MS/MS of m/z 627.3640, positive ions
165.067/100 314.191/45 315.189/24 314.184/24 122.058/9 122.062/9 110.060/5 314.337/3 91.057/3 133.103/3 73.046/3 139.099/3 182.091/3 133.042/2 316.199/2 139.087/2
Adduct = [2M+H]+
Formula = C18H23N3O2
Precursor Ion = C36H47N6O4+
Fragments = 122.062 C7H8NO+, 110.060 C6H8NO+, 91.057 C7H7+
Diagnostic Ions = 91.057 = benzyl/tropylium
Rdbe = 9
Smiles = O(C)c1ccc(CNC(=O)NC(c2ccccc2)C(C)C)cn1
Name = 3-[(6-methoxypyridin-3-yl)methyl]-1-(2-methyl-1-phenylpropyl)urea
Instrument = Bruker timsTOF Pro 2
Collision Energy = 60 eV
Ccs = 236.7
